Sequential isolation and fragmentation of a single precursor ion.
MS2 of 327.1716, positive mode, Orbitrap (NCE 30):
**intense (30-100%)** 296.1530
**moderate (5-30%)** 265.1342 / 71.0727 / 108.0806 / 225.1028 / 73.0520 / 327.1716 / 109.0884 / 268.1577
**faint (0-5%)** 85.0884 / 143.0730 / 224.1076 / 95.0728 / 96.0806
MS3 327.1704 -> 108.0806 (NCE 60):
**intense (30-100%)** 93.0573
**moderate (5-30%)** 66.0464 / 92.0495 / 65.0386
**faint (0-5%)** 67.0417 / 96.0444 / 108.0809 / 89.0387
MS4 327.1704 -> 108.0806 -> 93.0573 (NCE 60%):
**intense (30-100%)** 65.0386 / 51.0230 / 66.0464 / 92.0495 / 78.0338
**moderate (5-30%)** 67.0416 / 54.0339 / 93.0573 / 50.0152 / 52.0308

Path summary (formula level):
C19H23N2O3+ -(C12H13NO3)-> C7H10N+ -(CH3)-> C6H7N+
Ion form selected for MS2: [M+H]+. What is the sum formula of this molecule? C19H22N2O3. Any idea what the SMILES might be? CCC1=NC2CC3(C(=O)N(OC)c4ccccc43)C3CC1C2CO3. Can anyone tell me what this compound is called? Humantenmine. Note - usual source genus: Gelsemium.
